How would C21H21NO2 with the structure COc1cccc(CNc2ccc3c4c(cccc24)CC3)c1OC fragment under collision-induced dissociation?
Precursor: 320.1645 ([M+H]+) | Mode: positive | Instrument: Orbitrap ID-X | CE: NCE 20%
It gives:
dominant (> 30 %): 151.075 [C9H11O2+]
intermediate (5–30 %): 136.052 [C8H8O2+]; 168.081 [C12H10N+]; 182.096 [C13H12N+]; 320.162
